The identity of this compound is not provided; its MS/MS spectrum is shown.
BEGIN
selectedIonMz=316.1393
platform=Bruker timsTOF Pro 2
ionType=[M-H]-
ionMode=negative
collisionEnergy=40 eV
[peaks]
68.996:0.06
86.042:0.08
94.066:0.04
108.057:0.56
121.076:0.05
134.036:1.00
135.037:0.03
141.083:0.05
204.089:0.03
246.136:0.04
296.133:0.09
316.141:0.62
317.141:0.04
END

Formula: C13H18F3N5O
Groups: tertiary amine, urea, piperazine, trifluoromethyl
Smiles: C(F)(F)(F)CN1CCN(C(=O)Nc2ccnnc2C)CC1C
